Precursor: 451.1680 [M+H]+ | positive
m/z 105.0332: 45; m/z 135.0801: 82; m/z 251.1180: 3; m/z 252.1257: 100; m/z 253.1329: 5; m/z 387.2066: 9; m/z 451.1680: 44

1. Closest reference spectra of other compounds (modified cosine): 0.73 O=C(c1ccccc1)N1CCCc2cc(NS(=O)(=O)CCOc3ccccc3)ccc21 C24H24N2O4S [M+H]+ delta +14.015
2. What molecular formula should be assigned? C25H26N2O4S
3. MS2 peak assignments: 253.1329 C16H17N2O+; 135.0801 C9H11O+; 105.0332 C7H5O+
4. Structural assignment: COc1ccc(CCS(=O)(=O)Nc2ccc3c(c2)N(C(=O)c2ccccc2)CCC3)cc1
5. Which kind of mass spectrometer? Orbitrap ID-X
6. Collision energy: NCE 20%
